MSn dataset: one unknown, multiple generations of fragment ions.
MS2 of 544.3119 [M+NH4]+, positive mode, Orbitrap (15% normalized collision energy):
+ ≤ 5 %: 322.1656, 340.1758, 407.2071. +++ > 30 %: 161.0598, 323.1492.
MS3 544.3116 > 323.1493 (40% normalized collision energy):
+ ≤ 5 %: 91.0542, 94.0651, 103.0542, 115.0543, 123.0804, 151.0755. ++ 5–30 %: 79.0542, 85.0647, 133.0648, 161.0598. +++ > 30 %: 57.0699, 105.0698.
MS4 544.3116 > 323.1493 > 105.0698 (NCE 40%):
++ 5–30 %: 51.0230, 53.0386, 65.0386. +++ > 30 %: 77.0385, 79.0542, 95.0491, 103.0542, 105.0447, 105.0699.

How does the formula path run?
C27H46NO10+ -(C10H23NO4)-> C17H23O6+ -(C9H14O6)-> C8H9+
Q: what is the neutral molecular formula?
C27H42O10
Which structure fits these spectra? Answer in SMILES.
CC(=O)OC1CC2C(COC(=O)CC(C)C)=COC(OC(=O)CC(C)C)C2C1(O)COC(=O)CC(C)C
